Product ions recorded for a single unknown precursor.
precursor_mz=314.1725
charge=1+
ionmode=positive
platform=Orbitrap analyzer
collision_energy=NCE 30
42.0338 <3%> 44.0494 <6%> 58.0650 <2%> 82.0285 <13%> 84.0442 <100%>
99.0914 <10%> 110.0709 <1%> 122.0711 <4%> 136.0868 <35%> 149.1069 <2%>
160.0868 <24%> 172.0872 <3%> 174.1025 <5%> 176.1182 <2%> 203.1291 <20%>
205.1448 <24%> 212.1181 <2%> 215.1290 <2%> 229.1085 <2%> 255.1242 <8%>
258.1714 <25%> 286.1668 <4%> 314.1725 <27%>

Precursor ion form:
[M+H]+
Note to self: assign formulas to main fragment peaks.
205.1448 C11H17N4+, 203.1291 C11H15N4+, 160.0868 C9H10N3+, 136.0868 C7H10N3+, 44.0494 C2H6N+
To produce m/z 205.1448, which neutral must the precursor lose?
C4H3N3O
Molecular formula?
C15H19N7O
Top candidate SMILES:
Cc1ccnc(N2CC3CN(C(=O)c4cn(C)nn4)CC3C2)n1
